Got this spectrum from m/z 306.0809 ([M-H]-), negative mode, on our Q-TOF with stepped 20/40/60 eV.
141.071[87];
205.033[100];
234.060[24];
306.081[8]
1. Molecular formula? C15H17NO4S
2. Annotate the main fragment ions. 234.060 C12H12NO2S-, 205.033 C11H9O2S-, 141.071 C11H9-
3. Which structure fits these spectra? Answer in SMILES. c1cc(C)c(S(=O)(=O)N(C)C(C)C(=O)O)c2ccccc12
